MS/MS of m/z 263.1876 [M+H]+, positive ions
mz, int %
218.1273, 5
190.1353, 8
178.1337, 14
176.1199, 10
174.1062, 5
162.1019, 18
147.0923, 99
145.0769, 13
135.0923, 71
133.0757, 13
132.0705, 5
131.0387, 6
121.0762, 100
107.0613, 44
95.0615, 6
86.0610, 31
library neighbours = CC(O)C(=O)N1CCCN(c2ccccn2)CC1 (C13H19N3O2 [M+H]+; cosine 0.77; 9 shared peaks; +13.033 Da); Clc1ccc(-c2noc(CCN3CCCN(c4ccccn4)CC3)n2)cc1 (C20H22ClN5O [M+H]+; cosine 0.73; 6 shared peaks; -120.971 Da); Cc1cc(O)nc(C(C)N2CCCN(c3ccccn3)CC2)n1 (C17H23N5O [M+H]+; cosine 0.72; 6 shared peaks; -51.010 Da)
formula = C14H22N4O
precursor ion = C14H23N4O+
fragments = 178.1337 C10H16N3+, 162.1019 C9H12N3+, 147.0923 C9H11N2+, 135.0923 C8H11N2+, 133.0757 C8H9N2+, 121.0762 C7H9N2+, 107.0613 C6H7N2+, 86.0610 C4H8NO+
name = 2-(dimethylamino)-1-[4-(pyridin-2-yl)-1,4-diazepan-1-yl]ethan-1-one
smiles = CN(C)CC(=O)N1CCCN(c2ccccn2)CC1
instrument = Bruker timsTOF Pro 2
collision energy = 40 eV
ccs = 157.5
